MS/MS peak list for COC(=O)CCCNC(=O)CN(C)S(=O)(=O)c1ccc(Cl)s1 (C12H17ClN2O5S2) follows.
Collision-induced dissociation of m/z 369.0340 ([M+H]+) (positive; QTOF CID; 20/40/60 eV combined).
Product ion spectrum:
strong (>30%): 180.9183 [C4H2ClO2S2+] 223.9609 [C6H7ClNO2S2+]
medium (5-30%): 86.0611 [C4H8NO+] 98.0608 [C5H8NO+] 104.9566 116.9566 [C4H2ClS+] 126.0558 [C6H8NO2+] 132.9513 139.0869 [C7H11N2O+] 155.0821 [C7H11N2O2+] 156.0896 [C7H12N2O2+] 191.0481 [C6H11N2O3S+] 219.0440 [C7H11N2O4S+] 337.0085 [C11H14ClN2O4S2+]
weak (<5%): 72.9844 101.0605 [C5H9O2+] 111.0917 [C6H11N2+] 369.0339 [C12H18ClN2O5S2+]
